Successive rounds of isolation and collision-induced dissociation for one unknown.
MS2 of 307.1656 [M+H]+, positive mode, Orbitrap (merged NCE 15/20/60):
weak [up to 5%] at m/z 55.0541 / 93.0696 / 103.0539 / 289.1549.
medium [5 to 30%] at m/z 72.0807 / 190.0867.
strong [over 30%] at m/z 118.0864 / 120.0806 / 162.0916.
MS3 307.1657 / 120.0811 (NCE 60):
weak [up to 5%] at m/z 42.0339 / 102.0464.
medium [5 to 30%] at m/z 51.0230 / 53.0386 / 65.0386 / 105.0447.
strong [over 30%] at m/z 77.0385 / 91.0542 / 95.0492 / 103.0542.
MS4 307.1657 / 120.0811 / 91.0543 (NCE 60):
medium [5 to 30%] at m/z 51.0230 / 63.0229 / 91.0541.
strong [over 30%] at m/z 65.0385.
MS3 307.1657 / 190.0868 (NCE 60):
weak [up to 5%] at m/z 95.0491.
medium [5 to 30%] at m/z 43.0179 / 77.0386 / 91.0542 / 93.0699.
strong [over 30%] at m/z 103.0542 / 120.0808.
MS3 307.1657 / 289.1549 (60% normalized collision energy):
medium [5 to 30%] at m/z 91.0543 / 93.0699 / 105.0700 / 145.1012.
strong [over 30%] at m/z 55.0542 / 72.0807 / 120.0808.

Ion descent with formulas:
C16H23N2O4+, minus C8H13NO4 gives C8H10N+, minus CH3N gives C7H7+
C16H23N2O4+, minus C5H11NO2 gives C11H12NO2+
C16H23N2O4+, minus H2O gives C16H21N2O3+
{"formula": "C16H22N2O4", "smiles": "CC(=O)NC(Cc1ccccc1)C(=O)NC(C(=O)O)C(C)C", "name": "acetyl-phenylalanylvaline"}
